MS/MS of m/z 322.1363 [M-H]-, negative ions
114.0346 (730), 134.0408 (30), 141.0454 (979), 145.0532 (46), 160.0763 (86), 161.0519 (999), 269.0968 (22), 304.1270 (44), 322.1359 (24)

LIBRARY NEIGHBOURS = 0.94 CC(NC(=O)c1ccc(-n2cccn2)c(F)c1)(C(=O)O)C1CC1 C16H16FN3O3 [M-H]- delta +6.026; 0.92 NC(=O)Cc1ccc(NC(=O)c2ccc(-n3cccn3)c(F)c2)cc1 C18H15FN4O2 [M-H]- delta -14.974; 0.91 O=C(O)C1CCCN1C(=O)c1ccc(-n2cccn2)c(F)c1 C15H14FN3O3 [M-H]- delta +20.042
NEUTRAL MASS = 323.1434
CANDIDATE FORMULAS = C19H18FN3O (+0.6 ppm), C11H19F6N3O (+1.1 ppm), C16H19F2N3O2 (-3.0 ppm), C14H21N5O2S (+6.1 ppm), C9H22ClN9S (+8.8 ppm); 35 CHNOPSFCl formulas within 10 ppm
FORMULA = C19H18FN3O
FRAGMENTS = 161.0519 C9H6FN2-, 141.0454 C9H5N2-, 114.0346 C8H4N-
SMILES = CCc1cccc(C)c1NC(=O)c1ccc(-n2cccn2)c(F)c1
NAME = N-(2-ethyl-6-methylphenyl)-3-fluoro-4-(1H-pyrazol-1-yl)benzamide
INSTRUMENT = Bruker timsTOF Pro 2
COLLISION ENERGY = 40 eV
CCS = 180.5
